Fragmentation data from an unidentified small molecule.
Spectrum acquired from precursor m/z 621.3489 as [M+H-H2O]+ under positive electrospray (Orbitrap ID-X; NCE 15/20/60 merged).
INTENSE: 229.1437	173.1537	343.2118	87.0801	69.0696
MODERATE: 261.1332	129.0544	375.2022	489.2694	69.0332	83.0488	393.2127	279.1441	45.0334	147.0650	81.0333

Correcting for [M+H-H2O]+, the parent compound comes out at 621.3489 + 17.0033 = 638.3522 Da.
Q: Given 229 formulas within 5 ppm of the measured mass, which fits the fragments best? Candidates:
C31H58O9S2 -0.1 ppm, 100%
C26H51ClN8O8 +0.5 ppm, 100%
C31H50N4O10 -0.8 ppm, 100%
C30H54O14 +1.3 ppm, 100%
Result: C30H54O14 (+1.3 ppm, RDBE 4). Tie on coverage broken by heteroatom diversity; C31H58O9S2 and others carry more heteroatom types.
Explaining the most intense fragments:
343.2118 C18H31O6+, loss of C12H22O7
261.1332 C12H21O6+, loss of C18H32O7
229.1437 C12H21O4+, loss of C18H32O9
173.1537 C10H21O2+, loss of C20H32O11
129.0544 C6H9O3+, loss of C24H44O10
87.0801 C5H11O+, loss of C25H42O12
69.0696 C5H9+, loss of C25H44O13
Substructures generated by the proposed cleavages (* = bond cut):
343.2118 *C(=O)C(OC(=O)C(OC(=O)C(O)C(C)CC)C(C)CC)C(C)CC
229.1437 *C(=O)C(OC(=O)C(O)C(C)CC)C(C)CC
129.0544 *OC(=O)C(O)C(C)CC
87.0801 *C(O)C(C)CC
Compound: CCC(C)C(O)C(=O)OC(C(=O)OC(C(=O)OC(C(=O)OCC(O)C(O)C(O)C(O)CO)C(C)CC)C(C)CC)C(C)CC; Formula: C30H54O14
